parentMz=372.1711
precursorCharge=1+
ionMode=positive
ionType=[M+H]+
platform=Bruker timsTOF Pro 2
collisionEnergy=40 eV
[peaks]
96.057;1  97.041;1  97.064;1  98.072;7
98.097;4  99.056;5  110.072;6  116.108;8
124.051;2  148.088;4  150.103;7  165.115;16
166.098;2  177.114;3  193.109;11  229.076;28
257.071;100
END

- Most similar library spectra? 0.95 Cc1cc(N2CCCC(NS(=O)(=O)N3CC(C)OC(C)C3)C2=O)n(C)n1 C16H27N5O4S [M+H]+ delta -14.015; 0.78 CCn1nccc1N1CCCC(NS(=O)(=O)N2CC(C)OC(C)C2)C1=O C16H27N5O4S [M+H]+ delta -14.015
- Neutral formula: C15H25N5O4S
- Top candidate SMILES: CC1CN(S(=O)(=O)NC2CCCN(c3ccnn3C)C2=O)CC(C)O1
